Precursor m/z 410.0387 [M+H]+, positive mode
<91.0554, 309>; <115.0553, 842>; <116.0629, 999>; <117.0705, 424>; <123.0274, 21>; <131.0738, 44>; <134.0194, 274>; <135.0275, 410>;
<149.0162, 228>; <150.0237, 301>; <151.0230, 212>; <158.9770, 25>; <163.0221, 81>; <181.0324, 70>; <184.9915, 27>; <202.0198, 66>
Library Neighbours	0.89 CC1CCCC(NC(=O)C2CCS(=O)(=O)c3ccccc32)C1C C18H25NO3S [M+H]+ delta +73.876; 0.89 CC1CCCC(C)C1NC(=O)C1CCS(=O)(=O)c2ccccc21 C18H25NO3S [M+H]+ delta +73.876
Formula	C19H17Cl2NO3S
Smiles	O=C(NC1(c2c(Cl)cccc2Cl)CC1)C1CCS(=O)(=O)c2ccccc21
Instrument	Bruker timsTOF Pro 2
Collision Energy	60 eV
Ccs	182.5
